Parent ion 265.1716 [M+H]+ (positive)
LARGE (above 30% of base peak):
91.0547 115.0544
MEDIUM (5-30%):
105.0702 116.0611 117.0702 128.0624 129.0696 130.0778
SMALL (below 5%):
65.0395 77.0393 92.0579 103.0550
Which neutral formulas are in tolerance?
C17H25Cl (-0.6 ppm), C15H21FN2O (+2.0 ppm), C15H24N2S (-6.4 ppm); 9 CHNOPSFCl formulas within 10 ppm
Formula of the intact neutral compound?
C15H21FN2O
Exercise: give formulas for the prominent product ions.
129.0696 C10H9+, 128.0624 C10H8+, 117.0702 C9H9+, 115.0544 C9H7+, 91.0547 C7H7+
Calc. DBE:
6
Compound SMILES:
O=C(NCCCF)N1CCC(Cc2ccccc2)C1
Instrument:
Bruker timsTOF Pro 2
Which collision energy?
60 eV
CCS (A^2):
162.2
